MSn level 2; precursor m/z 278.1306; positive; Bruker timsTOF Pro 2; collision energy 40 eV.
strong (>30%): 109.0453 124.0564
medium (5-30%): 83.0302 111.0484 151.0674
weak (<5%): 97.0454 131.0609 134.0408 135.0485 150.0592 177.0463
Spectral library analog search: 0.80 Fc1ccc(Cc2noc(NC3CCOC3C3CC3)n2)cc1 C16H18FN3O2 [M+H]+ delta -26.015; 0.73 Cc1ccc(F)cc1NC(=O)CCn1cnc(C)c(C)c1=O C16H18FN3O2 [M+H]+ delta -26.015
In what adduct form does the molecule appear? [M+H]+
Formula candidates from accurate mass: C7H16FN9S (-0.1 ppm), C11H17F2N3O3 (-1.7 ppm), C14H16FN3O2 (+2.4 ppm), C8H18F3N3O4 (-5.8 ppm); 18 CHNOPSFCl formulas within 10 ppm
Molecular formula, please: C14H16FN3O2
Main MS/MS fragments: 151.0674 C8H8FN2+, 109.0453 C7H6F+
Compound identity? 3-[(4-fluorophenyl)methyl]-N-[(oxolan-2-yl)methyl]-1,2,4-oxadiazol-5-amine
Inferred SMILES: Fc1ccc(Cc2noc(NCC3CCCO3)n2)cc1
